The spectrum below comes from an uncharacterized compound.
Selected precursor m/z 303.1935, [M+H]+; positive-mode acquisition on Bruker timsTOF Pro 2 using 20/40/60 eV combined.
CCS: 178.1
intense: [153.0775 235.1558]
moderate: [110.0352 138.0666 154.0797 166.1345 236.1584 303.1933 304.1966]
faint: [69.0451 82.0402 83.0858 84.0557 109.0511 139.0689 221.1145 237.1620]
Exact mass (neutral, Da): 302.1855. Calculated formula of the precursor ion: C15H23N6O+. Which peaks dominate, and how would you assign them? 235.1558 C12H19N4O+; 166.1345 C9H16N3+; 153.0775 C6H9N4O+; 138.0666 C6H8N3O+; 110.0352 C4H4N3O+; 109.0511 C4H5N4+; 84.0557 C3H6N3+. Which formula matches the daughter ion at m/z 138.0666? C6H8N3O+. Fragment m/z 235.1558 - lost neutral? C3H4N2. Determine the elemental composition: C15H22N6O. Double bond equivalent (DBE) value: 8. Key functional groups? urea, imidazole, pyrazole. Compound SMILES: O=C(NCCn1ccnc1)Nc1ccnn1C1CCCCC1.
